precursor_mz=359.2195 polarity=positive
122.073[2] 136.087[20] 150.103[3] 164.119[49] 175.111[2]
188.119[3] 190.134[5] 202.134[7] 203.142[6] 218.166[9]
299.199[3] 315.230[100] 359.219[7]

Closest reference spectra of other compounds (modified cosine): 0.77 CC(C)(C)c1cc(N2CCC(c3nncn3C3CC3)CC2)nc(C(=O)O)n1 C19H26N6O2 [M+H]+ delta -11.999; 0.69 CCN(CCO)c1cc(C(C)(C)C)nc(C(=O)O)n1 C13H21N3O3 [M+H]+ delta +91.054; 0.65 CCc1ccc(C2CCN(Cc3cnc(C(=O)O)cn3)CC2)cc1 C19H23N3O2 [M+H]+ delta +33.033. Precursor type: [M+H]+. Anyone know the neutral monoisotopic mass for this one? 358.2117. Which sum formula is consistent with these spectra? C18H26N6O2. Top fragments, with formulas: 315.230 C17H27N6+; 218.166 C13H20N3+; 202.134 C12H16N3+; 164.119 C9H14N3+; 136.087 C7H10N3+. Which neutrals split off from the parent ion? CO2 (carbon dioxide) to 315.230. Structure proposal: c1(C(C)(C)C)cc(N2CCCC(c3nncn3CC)C2)nc(C(=O)O)n1. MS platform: Bruker timsTOF Pro 2. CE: stepped 20/40/60 eV. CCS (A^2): 186.9.
